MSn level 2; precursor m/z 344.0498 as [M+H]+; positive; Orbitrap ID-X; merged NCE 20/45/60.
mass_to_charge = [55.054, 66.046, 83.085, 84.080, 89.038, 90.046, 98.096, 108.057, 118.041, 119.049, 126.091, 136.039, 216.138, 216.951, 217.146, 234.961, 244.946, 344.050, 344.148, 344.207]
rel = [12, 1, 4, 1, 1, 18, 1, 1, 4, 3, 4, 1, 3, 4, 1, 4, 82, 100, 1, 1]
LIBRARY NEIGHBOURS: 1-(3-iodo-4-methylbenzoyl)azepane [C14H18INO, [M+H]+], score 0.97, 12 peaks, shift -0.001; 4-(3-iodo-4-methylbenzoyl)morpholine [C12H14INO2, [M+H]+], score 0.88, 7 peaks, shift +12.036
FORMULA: C14H18INO
PRECURSOR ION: C14H19INO+
FRAGMENTS: 244.946 C8H6IO+, 216.951 C7H6I+, 126.091 C7H12NO+, 118.041 C8H6O+, 90.046 C7H6+, 83.085 C6H11+, 55.054 C4H7+
SMILES: Cc1ccc(C(=O)N2CCC(C)CC2)cc1I
